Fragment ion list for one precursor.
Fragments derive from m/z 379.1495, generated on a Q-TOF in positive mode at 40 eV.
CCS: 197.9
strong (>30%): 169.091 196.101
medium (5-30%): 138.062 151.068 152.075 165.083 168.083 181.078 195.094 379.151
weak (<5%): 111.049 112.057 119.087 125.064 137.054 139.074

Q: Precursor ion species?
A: [M+H]+
Q: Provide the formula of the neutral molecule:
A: C19H23FN2O3S
Q: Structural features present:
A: aniline nitrogen; sulfonamide; benzene ring; morpholine; aryl fluoride
Q: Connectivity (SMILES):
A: C(C)(C)c1ccc(S(=O)(=O)Nc2cc(F)cc(N3CCOCC3)c2)cc1
Q: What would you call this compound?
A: N-[3-fluoro-5-(morpholin-4-yl)phenyl]-4-(propan-2-yl)benzene-1-sulfonamide
